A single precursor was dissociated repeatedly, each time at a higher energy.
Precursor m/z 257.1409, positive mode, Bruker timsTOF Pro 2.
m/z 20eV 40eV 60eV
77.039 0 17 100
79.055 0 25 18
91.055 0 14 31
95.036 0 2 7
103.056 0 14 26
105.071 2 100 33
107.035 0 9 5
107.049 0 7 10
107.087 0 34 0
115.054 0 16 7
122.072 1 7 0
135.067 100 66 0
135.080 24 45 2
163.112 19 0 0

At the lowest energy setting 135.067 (C6H7N4+) is the base peak; at the highest, 77.039 (C6H5+) is.
Note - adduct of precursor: [M+H]+. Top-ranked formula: C14H16N4O. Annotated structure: Cc1ccc(OCCCn2cnc(C#N)n2)cc1C.
